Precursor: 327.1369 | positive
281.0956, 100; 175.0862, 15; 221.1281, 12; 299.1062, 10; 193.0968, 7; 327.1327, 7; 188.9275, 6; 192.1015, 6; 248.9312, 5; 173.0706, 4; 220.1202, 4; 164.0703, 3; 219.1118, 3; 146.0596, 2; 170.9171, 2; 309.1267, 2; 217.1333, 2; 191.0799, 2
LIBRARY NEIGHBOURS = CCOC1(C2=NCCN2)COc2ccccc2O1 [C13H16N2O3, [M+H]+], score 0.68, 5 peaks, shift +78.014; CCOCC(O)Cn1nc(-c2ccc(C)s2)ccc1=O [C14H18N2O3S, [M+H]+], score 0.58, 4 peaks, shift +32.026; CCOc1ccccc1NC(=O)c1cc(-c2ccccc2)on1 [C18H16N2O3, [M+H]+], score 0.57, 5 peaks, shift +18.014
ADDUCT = [M+H]+
FORMULA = C15H22N2O4S
FRAGMENTS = 299.1062 C13H19N2O4S+, 281.0956 C13H17N2O3S+, 221.1281 C12H17N2O2+, 220.1202 C12H16N2O2+, 193.0968 C10H13N2O2+, 192.1015 C11H14NO2+, 175.0862 C10H11N2O+, 173.0706 C10H9N2O+
RDBE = 6
SMILES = CCCS(=O)(=O)N1CCc2ccc(NC(=O)OCC)cc2C1
INSTRUMENT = Orbitrap ID-X
COLLISION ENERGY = NCE 20
